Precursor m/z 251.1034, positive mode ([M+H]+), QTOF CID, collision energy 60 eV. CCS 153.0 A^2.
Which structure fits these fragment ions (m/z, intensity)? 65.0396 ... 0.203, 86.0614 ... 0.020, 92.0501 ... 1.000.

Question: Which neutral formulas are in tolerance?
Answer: C12H14N2O4 (+3.1 ppm), C10H16F2N2OS (+3.9 ppm), C10H11FN6O (-6.9 ppm), C13H15FN2S (+8.5 ppm); 15 CHNOPSFCl formulas within 10 ppm
Question: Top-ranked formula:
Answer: C12H14N2O4
Question: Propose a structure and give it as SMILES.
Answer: Cc1cccc(C(=O)N2CCOCC2C(=O)O)n1
